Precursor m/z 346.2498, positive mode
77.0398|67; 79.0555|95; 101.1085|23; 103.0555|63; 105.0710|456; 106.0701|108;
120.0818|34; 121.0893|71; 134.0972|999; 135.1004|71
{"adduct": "[M+H]+", "candidate_formulas": "C17H32FN3O3 (-0.7 ppm), C20H31N3O2 (+2.6 ppm), C19H36ClNO2 (-2.7 ppm), C15H32ClN7 (+5.1 ppm); 14 CHNOPSFCl formulas within 10 ppm", "formula": "C20H31N3O2", "smiles": "c1(NCC(=O)N2CCCN(C(=O)C(C)(C)C)CC2)c(C)cccc1C", "instrument": "Bruker timsTOF Pro 2", "collision_energy": "60 eV", "ccs": "180.8"}
